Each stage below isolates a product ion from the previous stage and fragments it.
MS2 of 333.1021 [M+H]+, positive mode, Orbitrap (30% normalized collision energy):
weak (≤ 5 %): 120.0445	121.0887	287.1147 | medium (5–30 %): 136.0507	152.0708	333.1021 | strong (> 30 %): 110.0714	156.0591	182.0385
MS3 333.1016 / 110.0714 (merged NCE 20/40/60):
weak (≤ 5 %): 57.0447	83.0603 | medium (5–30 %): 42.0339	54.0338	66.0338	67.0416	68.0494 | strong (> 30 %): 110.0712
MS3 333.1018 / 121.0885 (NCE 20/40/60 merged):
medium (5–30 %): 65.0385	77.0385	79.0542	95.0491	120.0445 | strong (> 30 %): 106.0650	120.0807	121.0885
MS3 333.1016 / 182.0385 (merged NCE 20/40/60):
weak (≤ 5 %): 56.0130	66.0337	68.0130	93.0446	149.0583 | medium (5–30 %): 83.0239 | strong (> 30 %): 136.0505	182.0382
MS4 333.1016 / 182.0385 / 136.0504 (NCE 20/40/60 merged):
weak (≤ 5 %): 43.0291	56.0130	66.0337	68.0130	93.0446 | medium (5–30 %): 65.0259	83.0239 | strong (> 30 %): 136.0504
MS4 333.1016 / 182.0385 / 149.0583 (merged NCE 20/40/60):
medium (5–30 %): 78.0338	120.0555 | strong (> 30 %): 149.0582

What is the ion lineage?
C15H17N4O3S+, minus C10H9NO3S gives C5H8N3+
C15H17N4O3S+, minus C8H9NO2 gives C7H8N3OS+, minus CH2S gives C6H6N3O+
C15H17N4O3S+, minus C8H9NO2 gives C7H8N3OS+, minus HS gives C7H7N3O+
Formula: C15H16N4O3S
Smiles: COC(=O)c1ccc(NC(=O)Nc2c3c(nn2C)CSC3)cc1
